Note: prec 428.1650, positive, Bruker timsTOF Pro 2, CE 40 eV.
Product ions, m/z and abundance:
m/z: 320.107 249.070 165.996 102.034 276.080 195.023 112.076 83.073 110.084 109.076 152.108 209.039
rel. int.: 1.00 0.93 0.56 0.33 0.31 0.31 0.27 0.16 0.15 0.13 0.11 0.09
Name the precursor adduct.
[M+H]+
State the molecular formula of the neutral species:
C22H25N3O4S
Canonical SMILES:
Cc1ccc(OCCNC(=O)C2CCN(S(=O)(=O)c3ccc(C#N)cc3)CC2)cc1
